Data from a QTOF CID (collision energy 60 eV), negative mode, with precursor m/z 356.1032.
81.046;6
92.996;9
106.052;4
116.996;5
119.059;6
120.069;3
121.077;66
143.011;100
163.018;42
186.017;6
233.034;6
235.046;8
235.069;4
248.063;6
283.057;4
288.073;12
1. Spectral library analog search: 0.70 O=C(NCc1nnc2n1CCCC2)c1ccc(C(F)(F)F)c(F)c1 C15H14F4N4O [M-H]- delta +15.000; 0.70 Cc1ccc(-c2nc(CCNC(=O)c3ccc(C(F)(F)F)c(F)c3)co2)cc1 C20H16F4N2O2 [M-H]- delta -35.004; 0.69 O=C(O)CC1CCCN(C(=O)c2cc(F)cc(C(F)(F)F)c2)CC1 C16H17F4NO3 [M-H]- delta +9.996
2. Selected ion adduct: [M-H]-
3. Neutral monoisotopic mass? 357.1100
4. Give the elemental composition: C16H15F4N3O2
5. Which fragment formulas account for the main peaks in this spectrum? 288.073 C15H9F3N3-, 186.017 C8H3F3NO-, 163.018 C7H3F4-, 143.011 C7H2F3-, 121.077 C7H9N2-, 120.069 C7H8N2-, 106.052 C6H6N2-
6. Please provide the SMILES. Cc1c[nH]c(C2(NC(=O)c3cccc(C(F)(F)F)c3F)CCOC2)n1
